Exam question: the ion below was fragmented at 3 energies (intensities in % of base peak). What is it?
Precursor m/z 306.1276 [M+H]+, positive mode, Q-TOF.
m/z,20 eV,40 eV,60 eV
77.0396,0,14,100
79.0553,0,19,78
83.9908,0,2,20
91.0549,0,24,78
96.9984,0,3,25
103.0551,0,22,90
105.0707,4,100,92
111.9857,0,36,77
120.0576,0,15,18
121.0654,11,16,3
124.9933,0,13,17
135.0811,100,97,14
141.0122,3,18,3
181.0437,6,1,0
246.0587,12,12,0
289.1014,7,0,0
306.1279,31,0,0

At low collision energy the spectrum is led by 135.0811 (C9H11O+); at high energy, 77.0396 (C6H5+) takes over.
- Product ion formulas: 246.0587 C13H12NO2S+; 141.0122 C5H5N2OS+; 135.0811 C9H11O+; 124.9933 C5H3NOS+; 121.0654 C8H9O+; 111.9857 C4H2NOS+; 105.0707 C8H9+; 103.0551 C8H7+
- Deduce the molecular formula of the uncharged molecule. C15H19N3O2S
- What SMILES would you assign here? COc1ccccc1CCN(C)C(=O)c1csc(CN)n1
- Name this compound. 2-(aminomethyl)-N-[2-(2-methoxyphenyl)ethyl]-N-methyl-1,3-thiazole-4-carboxamide
